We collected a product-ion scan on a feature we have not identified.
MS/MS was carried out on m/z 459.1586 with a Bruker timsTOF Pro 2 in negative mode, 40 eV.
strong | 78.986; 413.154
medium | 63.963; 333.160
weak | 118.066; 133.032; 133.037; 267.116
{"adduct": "[M+HCOO]-", "formula": "C22H26N2O4S", "smiles": "Cc1cccc(CNC(=O)c2ccc(C(=O)N3CCCC(S(C)(=O)=O)C3)cc2)c1"}
